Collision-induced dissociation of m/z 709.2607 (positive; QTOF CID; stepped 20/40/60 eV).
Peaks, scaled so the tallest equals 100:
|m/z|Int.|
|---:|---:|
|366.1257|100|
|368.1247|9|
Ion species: [2M+Na]+
MolecularFormula: C18H21N3O2S
